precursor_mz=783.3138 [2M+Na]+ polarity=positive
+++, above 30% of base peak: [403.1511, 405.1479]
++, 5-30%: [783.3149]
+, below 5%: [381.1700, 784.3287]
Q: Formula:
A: C18H25ClN4O3
Q: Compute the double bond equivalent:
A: 8
Q: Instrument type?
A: Bruker timsTOF Pro 2
Q: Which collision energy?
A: 20 eV
Q: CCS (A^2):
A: 280.2
